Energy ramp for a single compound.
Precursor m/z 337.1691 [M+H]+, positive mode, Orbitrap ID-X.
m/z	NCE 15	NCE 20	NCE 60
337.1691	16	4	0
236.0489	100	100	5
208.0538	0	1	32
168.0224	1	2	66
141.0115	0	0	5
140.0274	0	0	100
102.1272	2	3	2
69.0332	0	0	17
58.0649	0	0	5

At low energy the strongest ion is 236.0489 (C10H10N3O2S+), but at high energy 140.0274 (C5H6N3S+) outgrows it.
- Fragmentation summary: 236.0489 C10H10N3O2S+; 208.0538 C9H10N3OS+; 168.0224 C6H6N3OS+; 140.0274 C5H6N3S+; 69.0332 C4H5O+
- Formula: C16H24N4O2S
- Predicted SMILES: CC(C)N(C(=O)CSc1ccc(NC(=O)C2CC2)nn1)C(C)C
